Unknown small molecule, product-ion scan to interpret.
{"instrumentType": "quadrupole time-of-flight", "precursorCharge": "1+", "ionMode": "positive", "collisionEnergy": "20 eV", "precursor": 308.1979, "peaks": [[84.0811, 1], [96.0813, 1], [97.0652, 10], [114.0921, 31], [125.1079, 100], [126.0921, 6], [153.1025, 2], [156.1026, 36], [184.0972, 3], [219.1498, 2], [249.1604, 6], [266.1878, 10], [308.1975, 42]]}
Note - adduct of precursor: [M+H]+
Give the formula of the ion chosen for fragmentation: C16H26N3O3+
Based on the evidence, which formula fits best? C16H25N3O3
Structural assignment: CC(=O)NC(c1nc(C2CCCCC2)no1)C1CCOCC1
So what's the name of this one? N-[(3-cyclohexyl-1,2,4-oxadiazol-5-yl)(oxan-4-yl)methyl]acetamide
